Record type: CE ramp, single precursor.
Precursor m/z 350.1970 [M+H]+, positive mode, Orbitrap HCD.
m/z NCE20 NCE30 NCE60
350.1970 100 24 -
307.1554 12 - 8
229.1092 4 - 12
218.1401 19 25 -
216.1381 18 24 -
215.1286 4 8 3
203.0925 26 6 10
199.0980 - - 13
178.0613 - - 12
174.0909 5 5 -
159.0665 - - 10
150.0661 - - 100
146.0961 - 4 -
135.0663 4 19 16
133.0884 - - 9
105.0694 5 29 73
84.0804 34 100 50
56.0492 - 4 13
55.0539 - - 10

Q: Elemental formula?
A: C20H23N5O
Q: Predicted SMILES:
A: CC(C(=O)N1CCC(Nc2cccn3ncnc23)CC1)c1ccccc1
Q: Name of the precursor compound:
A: 2-PHENYL-1-[4-({[1,2,4]TRIAZOLO[1,5-A]PYRIDIN-8-YL}AMINO)PIPERIDIN-1-YL]PROPAN-1-ONE
